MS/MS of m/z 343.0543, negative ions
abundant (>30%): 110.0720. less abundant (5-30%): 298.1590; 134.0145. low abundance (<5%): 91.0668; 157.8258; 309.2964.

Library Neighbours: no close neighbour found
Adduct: [M-H]-
Candidate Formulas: C14H15Cl2FN4O (+2.6 ppm), C7H9ClF4N10 (-6.0 ppm), C10H19ClFN4O2PS (-6.7 ppm); 123 CHNOPSFCl formulas within 10 ppm
Formula: C14H15Cl2FN4O
Smiles: CC(NC(=O)N(C)Cc1cc[nH]n1)c1cc(F)c(Cl)cc1Cl
Instrument: Bruker timsTOF Pro 2
Collision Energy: 40 eV
Ccs: 184.7
